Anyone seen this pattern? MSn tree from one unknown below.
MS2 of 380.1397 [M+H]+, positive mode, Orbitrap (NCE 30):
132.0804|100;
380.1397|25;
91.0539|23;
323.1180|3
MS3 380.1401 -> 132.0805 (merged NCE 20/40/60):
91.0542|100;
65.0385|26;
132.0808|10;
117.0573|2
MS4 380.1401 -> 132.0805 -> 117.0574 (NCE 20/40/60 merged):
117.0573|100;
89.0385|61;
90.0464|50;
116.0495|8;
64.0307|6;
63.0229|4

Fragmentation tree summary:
C24H18N3O2+ -(C15H8N2O2)-> C9H10N+ -(CH3)-> C8H7N+
1. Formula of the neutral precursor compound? C24H17N3O2
2. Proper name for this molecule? Benzomalvin B
3. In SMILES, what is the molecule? c1ccccc1C=C1c2nc3ccccc3c(=O)n2-c2ccccc2C(=O)N1C
